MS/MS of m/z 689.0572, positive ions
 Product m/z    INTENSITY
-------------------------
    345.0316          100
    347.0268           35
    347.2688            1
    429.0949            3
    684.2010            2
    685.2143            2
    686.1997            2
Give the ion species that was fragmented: [2M+H]+
Determine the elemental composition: C13H13ClN2O5S
Which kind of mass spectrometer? Bruker timsTOF Pro 2
CE: 20 eV
CCS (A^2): 291.2
